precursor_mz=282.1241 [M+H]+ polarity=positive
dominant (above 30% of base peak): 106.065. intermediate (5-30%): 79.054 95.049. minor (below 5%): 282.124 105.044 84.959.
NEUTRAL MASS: 281.1164
FORMULA: C16H15N3O2
PRECURSOR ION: C16H16N3O2+
FRAGMENTS: 106.065 C7H8N+; 79.054 C6H7+
SMILES: C1C(=O)Nc2ccccc2N1C(=O)CNc1ccccc1
INSTRUMENT: Orbitrap ID-X
COLLISION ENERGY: merged NCE 15/20/60
